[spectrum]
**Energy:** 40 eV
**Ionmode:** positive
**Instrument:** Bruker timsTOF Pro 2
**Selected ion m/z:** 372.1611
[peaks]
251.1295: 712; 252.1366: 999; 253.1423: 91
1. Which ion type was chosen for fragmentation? [M+Na]+
2. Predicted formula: C19H27NO3S
3. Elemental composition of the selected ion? C19H27NNaO3S+
4. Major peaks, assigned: 252.1366 C15H19NNaO+
5. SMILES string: CC(C)(C)S(=O)(=O)Cc1cccc(NC(=O)CC2=CCCCC2)c1
